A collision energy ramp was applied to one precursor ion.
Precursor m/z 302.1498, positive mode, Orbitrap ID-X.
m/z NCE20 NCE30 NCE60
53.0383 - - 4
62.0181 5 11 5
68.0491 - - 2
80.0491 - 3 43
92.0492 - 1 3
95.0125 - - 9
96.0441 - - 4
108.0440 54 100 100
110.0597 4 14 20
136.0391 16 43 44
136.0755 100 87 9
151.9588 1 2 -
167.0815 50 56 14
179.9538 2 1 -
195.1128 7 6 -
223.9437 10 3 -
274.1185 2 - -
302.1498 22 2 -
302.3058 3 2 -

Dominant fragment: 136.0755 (C8H10NO+) at low energy, 108.0440 (C6H6NO+) at high energy.
- Which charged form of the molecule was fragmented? [M+H]+
- What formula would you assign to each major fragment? 167.0815 C8H11N2O2+, 136.0755 C8H10NO+, 136.0391 C7H6NO2+, 110.0597 C6H8NO+, 108.0440 C6H6NO+, 80.0491 C5H6N+
- Neutral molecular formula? C16H19N3O3
- SMILES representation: c1(C(=O)N(C)Cc2cccnc2OCC)ccc(OC)nc1
- Common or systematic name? N-[(2-ETHOXYPYRIDIN-3-YL)METHYL]-6-METHOXY-N-METHYLPYRIDINE-3-CARBOXAMIDE
